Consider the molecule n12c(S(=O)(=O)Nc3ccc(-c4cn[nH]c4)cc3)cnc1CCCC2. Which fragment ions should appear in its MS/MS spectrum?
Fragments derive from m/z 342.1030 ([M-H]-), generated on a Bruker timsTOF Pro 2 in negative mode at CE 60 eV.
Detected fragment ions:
119.062 | 9; 120.069 | 6; 121.076 | 100; 128.050 | 10; 129.058 | 29
130.054 | 6; 130.066 | 9; 141.045 | 3; 155.060 | 8; 156.056 | 7
157.064 | 15; 185.039 | 10; 221.097 | 3; 314.097 | 6
CCS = 184.7
